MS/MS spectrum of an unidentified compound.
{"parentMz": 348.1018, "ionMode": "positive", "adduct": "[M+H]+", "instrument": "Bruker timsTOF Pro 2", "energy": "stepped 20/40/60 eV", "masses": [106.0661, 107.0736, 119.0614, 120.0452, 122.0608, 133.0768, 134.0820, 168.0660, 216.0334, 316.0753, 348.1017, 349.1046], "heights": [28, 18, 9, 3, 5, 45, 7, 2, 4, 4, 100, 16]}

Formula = C16H17N3O4S
Smiles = COC(=O)c1cc(S(=O)(=O)N2CCc3ccncc3C2)cnc1C
